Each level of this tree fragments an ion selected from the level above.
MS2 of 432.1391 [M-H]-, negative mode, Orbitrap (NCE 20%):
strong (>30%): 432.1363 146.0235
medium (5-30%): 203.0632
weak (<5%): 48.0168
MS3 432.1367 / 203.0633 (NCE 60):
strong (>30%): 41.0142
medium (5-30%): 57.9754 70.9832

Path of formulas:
C24H22N3O3S-, minus C13H11NO3 gives C11H11N2S-
- what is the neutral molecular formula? C24H23N3O3S
- Putative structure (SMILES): Cc1ccc(-c2nc(NC(=O)C(C(C)C)N3C(=O)c4ccccc4C3=O)sc2C)cc1
